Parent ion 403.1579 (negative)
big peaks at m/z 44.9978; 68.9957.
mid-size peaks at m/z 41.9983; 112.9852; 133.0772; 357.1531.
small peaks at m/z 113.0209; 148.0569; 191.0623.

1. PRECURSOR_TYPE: [M+HCOO]-
2. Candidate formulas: C15H25F3O6 (-1.7 ppm), C12H28FN4O3PS (-1.9 ppm), C19H20F2N4O (-2.3 ppm), C21H23FO4 (+4.6 ppm), C14H18N10O2 (-4.8 ppm); 35 CHNOPSFCl formulas within 5 ppm
3. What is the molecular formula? C19H20F2N4O
4. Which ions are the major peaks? 357.1531 C19H19F2N4O-, 191.0623 C10H8FN2O-, 133.0772 C8H9N2-, 41.9983 CNO-
5. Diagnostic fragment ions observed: 41.9983 = cyanate
6. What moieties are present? urea, benzene ring, pyrimidine, aryl fluoride
7. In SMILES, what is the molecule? O=C(NCCc1cnc(C2CC2)nc1)N1CCc2c(F)ccc(F)c2C1
8. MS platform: Orbitrap ID-X, MSn scans merged into one pseudo-MS2
9. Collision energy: merged NCE 15/20/40/60
